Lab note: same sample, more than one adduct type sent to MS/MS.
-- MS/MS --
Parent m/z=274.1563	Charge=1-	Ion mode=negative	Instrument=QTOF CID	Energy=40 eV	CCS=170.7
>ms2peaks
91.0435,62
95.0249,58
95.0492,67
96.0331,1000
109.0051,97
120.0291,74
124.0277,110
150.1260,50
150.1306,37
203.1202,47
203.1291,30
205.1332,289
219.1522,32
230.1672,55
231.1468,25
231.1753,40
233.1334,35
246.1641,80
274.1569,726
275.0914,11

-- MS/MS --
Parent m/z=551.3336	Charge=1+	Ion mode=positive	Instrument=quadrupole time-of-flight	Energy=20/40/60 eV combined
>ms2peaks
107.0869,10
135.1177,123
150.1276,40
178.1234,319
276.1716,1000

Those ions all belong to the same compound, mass 275.1636 from 274.1563 as [M-H]-, 275.1632 from 551.3336 as [2M+H]+.
1. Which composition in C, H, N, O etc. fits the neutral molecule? C15H21N3O2
2. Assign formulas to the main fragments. from the [M-H]- precursor, 246.1641 C14H20N3O-, 124.0277 C5H4N2O2-, 109.0051 C4HN2O2-, 96.0331 C4H4N2O-, 95.0249 C4H3N2O-
3. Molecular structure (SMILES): o1cc(NC(=O)N2CC3CC4CC(C3)CC2C4)c(C)n1
4. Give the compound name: N-(3-methyl-1,2-oxazol-4-yl)-4-azatricyclo[4.3.1.1,3,8]undecane-4-carboxamide
